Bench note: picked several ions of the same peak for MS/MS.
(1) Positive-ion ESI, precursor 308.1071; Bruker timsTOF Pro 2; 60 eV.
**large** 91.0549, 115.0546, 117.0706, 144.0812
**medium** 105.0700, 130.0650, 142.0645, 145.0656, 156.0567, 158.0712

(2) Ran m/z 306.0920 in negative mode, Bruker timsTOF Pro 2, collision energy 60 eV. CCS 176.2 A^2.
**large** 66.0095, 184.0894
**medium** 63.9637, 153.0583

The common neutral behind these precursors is 307.0998 from 308.1071 as [M+H]+, 307.0993 from 306.0920 as [M-H]-.
Question: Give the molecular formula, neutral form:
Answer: C14H17N3O3S
Question: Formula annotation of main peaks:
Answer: from the [M+H]+ precursor, 158.0712 C9H8N3+, 156.0567 C9H6N3+, 117.0706 C9H9+, 115.0546 C9H7+, 91.0549 C7H7+
Question: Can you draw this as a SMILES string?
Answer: O=S(=O)(CCCO)c1nc(-c2ccc3c(c2)CCC3)n[nH]1
Question: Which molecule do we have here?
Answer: 3-{[3-(2,3-dihydro-1H-inden-5-yl)-1H-1,2,4-triazol-5-yl]sulfonyl}propan-1-ol
